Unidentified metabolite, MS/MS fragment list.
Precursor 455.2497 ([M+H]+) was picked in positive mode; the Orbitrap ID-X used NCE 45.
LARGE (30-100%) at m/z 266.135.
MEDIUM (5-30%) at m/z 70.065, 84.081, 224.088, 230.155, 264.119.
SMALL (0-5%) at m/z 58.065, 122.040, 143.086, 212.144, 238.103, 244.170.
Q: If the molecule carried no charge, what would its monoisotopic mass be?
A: 454.2420
Q: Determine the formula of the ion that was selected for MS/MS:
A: C30H32FN2O+
Q: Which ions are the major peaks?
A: 266.135 C18H17FN+, 264.119 C18H15FN+, 224.088 C15H11FN+
Q: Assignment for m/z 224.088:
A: C15H11FN+
Q: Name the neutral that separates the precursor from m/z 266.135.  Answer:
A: C12H15NO
Q: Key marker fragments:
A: 84.081 = tetrahydropyridinium (piperidine type)
Q: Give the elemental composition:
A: C30H31FN2O
Q: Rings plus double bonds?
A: 16
Q: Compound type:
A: Pyrroles / Substituted pyrroles
Q: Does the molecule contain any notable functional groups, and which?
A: tertiary amine; benzene ring; indole; piperidine; aryl fluoride
Q: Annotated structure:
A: Fc1ccc(-n2cc(CCCCN3CCC4(CC3)OCc3ccccc34)c3ccccc32)cc1
Q: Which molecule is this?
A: Siramesine
